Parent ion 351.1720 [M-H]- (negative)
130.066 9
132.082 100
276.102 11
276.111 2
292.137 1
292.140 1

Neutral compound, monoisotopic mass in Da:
352.1787
Molecular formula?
C21H24N2O3
Note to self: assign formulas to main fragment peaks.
276.102 C18H14NO2-, 132.082 C9H10N-, 130.066 C9H8N-
Which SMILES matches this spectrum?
COc1ccc(C(CC(=O)Nc2ccc3c(c2)CCC3)NC(C)=O)cc1
Any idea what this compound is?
N-(2,3-dihydro-1H-inden-5-yl)-3-acetamido-3-(4-methoxyphenyl)propanamide
Which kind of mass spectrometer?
Bruker timsTOF Pro 2
Energy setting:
40 eV
Collision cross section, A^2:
196.8
